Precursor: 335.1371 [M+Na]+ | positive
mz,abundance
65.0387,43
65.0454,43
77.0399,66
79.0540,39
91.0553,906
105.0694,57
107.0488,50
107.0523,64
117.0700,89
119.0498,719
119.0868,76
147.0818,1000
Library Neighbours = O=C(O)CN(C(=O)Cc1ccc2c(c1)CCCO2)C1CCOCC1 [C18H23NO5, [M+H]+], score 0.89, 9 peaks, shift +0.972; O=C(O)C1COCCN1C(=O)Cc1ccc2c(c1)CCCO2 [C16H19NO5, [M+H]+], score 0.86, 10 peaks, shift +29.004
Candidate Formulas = C18H20N2O3 (+1.6 ppm), C15H24ClF3O (+3.5 ppm), C12H25ClN2O5 (+8.6 ppm); 36 CHNOPSFCl formulas within 10 ppm
Formula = C18H20N2O3
Fragments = 147.0818 C10H11O+; 119.0498 C8H7O+; 91.0553 C7H7+
Rdbe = 10
Groups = amide; benzene ring
Smiles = c1c(CNC(=O)c2noc3c2CCCC3)ccc2c1CC(C)O2
Instrument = Bruker timsTOF Pro 2
Collision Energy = 60 eV
Ccs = 195.1
